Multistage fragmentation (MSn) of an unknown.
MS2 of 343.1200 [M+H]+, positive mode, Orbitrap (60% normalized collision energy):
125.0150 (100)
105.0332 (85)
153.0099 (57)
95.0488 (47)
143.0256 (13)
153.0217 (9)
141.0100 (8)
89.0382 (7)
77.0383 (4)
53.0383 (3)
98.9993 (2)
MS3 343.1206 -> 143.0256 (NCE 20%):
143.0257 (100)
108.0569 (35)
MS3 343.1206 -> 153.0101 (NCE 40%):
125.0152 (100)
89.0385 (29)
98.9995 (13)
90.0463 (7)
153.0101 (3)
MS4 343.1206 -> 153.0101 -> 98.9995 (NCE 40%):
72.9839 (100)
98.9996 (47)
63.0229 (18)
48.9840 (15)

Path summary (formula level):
C19H20ClN2O2+ -(C11H14N2O)-> C8H6ClO+ -(C3H2O)-> C5H4Cl+
Question: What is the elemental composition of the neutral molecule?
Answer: C19H19ClN2O2
Question: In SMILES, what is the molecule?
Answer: Cc1ccc(Cl)cc1C(=O)N1CCN(C(=O)c2ccccc2)CC1
